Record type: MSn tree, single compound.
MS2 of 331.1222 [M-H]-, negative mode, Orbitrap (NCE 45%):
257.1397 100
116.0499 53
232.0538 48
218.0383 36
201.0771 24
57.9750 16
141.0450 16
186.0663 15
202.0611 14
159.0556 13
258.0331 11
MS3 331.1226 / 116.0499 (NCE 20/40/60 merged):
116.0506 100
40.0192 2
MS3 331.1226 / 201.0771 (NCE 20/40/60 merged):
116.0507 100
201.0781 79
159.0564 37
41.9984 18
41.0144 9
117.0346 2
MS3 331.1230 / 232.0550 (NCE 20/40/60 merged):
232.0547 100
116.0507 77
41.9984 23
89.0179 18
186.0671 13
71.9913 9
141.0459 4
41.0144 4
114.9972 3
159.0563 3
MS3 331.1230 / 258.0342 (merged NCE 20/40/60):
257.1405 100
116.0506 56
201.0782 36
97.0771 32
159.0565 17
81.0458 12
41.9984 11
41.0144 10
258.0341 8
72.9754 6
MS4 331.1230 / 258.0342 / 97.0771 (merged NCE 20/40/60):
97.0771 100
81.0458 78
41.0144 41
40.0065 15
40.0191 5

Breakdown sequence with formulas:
C16H19N4O2S-, minus C5H9NO gives C11H10N3OS-
C16H19N4O2S-, minus C4H11N gives C12H8N3O2S-
Which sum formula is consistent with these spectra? C16H20N4O2S. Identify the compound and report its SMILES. CC(C)(C)NC(=O)CSc1nc(=O)c(-c2ccccc2)c(N)[nH]1.
